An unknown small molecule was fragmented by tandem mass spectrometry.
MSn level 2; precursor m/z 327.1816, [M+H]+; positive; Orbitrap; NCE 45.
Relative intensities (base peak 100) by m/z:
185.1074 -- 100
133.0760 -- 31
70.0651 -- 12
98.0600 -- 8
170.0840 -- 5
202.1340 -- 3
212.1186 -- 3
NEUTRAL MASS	326.1743
PRECURSOR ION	C18H23N4O2+
FRAGMENTS	185.1074 C12H13N2+, 170.0840 C11H10N2+, 133.0760 C8H9N2+, 98.0600 C5H8NO+, 70.0651 C4H8N+
FORMULA	C18H22N4O2
RDBE	10
SMILES	Cn1c(C2CCCN2C(=O)C2CCCC(=O)N2)nc2ccccc21
